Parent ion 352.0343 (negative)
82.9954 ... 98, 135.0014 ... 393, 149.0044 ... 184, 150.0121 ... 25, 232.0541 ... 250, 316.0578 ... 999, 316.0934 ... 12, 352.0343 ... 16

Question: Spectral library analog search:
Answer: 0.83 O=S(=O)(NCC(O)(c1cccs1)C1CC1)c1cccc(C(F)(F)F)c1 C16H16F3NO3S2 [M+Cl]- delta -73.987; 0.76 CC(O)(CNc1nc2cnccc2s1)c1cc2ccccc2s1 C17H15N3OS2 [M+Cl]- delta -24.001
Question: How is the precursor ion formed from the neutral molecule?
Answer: [M+Cl]-
Question: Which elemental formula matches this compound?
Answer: C15H15N3OS2
Question: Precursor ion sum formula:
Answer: C15H15ClN3OS2-
Question: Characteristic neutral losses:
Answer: ClH (hydrogen chloride) to 316.0578
Question: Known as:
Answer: 1-cyclopropyl-2-({[1,3]thiazolo[4,5-c]pyridin-2-yl}amino)-1-(thiophen-2-yl)ethan-1-ol
Question: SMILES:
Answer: OC(CNc1nc2cnccc2s1)(c1cccs1)C1CC1
Question: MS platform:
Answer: Orbitrap ID-X
Question: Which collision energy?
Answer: merged NCE 15/20/60
